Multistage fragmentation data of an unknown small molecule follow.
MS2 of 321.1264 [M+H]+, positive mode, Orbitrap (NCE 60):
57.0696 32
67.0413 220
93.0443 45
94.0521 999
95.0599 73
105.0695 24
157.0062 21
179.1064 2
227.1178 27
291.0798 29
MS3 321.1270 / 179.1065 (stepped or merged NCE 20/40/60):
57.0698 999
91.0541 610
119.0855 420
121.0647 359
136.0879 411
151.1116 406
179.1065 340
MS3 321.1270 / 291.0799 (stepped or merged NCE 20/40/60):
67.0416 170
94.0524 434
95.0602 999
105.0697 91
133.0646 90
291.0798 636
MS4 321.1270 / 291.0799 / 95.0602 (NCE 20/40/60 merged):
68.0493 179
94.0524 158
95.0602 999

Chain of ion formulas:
C16H21N2O3S+, minus C2H6 gives C14H15N2O3S+, minus C9H8O3S gives C5H7N2+
Formula	C16H20N2O3S
Smiles	COc1ccc(C(C)(C)C)cc1S(=O)(=O)Nc1cccnc1
